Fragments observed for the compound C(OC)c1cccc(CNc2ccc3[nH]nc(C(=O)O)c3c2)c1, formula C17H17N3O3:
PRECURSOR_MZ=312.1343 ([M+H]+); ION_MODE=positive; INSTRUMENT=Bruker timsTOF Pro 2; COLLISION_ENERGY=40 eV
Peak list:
• 77.038;8 C6H5+
• 79.054;12 C6H7+
• 103.054;11 C8H7+
• 105.070;100 C8H9+
• 135.081;5 C9H11O+
